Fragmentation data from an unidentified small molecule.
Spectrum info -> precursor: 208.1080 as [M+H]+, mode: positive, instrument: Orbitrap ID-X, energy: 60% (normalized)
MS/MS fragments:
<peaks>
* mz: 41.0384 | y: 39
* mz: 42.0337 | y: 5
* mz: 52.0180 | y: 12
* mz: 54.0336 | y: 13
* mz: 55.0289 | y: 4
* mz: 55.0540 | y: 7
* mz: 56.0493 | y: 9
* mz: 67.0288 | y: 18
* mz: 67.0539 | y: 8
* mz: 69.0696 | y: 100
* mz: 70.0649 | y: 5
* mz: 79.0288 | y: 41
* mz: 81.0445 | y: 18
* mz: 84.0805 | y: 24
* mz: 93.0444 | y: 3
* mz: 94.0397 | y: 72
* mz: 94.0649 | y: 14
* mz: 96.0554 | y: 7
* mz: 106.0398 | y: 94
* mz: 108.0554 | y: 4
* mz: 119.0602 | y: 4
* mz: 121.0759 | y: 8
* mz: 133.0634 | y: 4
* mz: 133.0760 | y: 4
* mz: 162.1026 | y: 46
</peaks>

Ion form [M+H]+; neutral M computed as 208.1080 - 1.0073 = 207.1007.
2 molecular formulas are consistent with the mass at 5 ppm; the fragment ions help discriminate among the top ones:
C10H13N3O2 -0.3 ppm, 100%
C5H14ClN7 +3.9 ppm, 38%
Evidence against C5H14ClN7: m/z 162.1026 is matched only by C9H12N3+ from C10H13N3O2.
Chosen: C10H13N3O2. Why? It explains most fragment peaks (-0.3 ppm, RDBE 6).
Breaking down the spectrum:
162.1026 C9H12N3+, loss of formic acid (or H2O + CO) (CH2O2)
106.0398 C5H4N3+, loss of C5H10O2
94.0397 C4H4N3+, loss of C6H10O2
84.0805 C5H10N+, loss of C5H4N2O2; tetrahydropyridinium (piperidine type)
79.0288 C4H3N2+, loss of C6H11NO2
69.0696 C5H9+, loss of C5H5N3O2
41.0384 C3H5+, loss of C7H9N3O2
Fragment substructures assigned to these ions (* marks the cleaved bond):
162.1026 *c1ccnc(N2CCCCC2)n1
84.0805 *N1CCCCC1
79.0288 *c1ccnc(*)n1
69.0696 *CCCCC*
The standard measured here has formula C10H13N3O2 and structure O=C(O)c1ccnc(N2CCCCC2)n1.
